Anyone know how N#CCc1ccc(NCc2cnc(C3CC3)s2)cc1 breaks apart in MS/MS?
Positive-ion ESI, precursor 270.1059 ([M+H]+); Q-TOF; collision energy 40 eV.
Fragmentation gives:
{"data": {"86.006": [26, "C3H4NS+"],"93.058": [53, "C6H7N+"],"94.066": [24, "C6H8N+"],"98.006": [349, "C4H4NS+"],"104.050": [28, "C7H6N+"],"105.058": [63, "C7H7N+"],"111.014": [37, "C5H5NS+"],"124.022": [135, "C6H6NS+"],"126.038": [1000, "C6H8NS+"],"138.038": [130, "C7H8NS+"],"139.045": [176, "C7H9NS+"],"145.077": [280, "C9H9N2+"]}}
